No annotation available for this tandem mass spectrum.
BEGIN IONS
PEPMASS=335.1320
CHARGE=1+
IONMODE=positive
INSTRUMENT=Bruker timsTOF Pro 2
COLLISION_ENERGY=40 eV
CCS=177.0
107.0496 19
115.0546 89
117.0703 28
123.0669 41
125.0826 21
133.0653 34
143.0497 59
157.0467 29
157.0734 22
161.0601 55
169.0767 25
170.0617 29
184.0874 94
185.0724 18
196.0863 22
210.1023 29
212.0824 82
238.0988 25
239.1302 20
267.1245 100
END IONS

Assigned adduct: [M+H]+. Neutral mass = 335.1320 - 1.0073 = 334.1247 Da.
Taking C16H16F2N4O2 from the 68 candidates at 10 ppm (+1.8 ppm error, RDBE 10).
The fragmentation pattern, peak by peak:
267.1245 C15H15N4O+, loss of CH2F2O
161.0601 C10H9O2+, loss of C6H8F2N4
157.0467 C8H7F2O+, loss of C8H10N4O
143.0497 C10H7O+, loss of C6H10F2N4O
133.0653 C9H9O+, loss of C7H8F2N4O
125.0826 C5H9N4+, loss of C11H8F2O2
123.0669 C5H7N4+, loss of C11H10F2O2
117.0703 C9H9+, loss of C7H8F2N4O2
115.0546 C9H7+, loss of C7H10F2N4O2
Likely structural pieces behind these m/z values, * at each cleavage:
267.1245 *c1ccc(C2CC2C(=O)N2CCn3ncnc3C2)cc1
161.0601 *Oc1ccc(C2CC2C(*)=O)cc1
157.0467 *C(*)c1ccc(OC(F)F)cc1
143.0497 *C(=O)C1CC1c1ccc(*)cc1
The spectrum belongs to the C16H16F2N4O2 compound c1cc(C2CC2C(=O)N2CCn3ncnc3C2)ccc1OC(F)F.
